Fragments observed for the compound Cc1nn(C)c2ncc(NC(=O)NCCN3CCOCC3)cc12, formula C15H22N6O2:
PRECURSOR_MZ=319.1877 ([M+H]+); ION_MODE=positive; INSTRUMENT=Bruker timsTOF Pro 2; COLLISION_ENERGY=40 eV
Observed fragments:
m/z (Th)	Rel. Int.
232.120	100
114.092	44
189.078	43
161.083	17
157.098	9
131.119	4
84.081	2
134.072	2
CCS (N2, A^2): 182.6
